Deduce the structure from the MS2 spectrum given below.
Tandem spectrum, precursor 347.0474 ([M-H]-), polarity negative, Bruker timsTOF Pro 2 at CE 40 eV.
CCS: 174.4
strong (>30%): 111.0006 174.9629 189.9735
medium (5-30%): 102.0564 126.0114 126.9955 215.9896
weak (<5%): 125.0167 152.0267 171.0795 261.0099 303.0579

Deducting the [M-H]- adduct from the precursor gives 347.0474 + 1.0073 = 348.0547 Da.
Searched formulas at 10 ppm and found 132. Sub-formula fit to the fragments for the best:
C13H17ClN2O5S 0.0 ppm, 100%
C12H17N2O6PS +0.5 ppm, 100%
C10H19F2N2O3PS2 +1.1 ppm, 100%
C11H13FN4O6S +2.0 ppm, 100%
C10H15ClF2N2O7 +3.1 ppm, 100%
Tie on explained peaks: C13H17ClN2O5S vs C12H17N2O6PS. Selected C13H17ClN2O5S at 0.0 ppm, RDBE 6.
How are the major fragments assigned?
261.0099 C9H10ClN2O3S-, loss of C4H6O2
215.9896 C8H7ClNO2S-, loss of C5H9NO3
189.9735 C6H5ClNO2S-, loss of C7H11NO3
174.9629 C6H4ClO2S-, loss of C7H12N2O3
111.0006 C6H4Cl-, loss of C7H12N2O5S
102.0564 C4H8NO2-, loss of C9H8ClNO3S
On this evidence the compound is 2-[2-(4-chlorobenzenesulfonamido)propanamido]butanoic acid (C13H17ClN2O5S), SMILES CCC(NC(=O)C(C)NS(=O)(=O)c1ccc(Cl)cc1)C(=O)O.
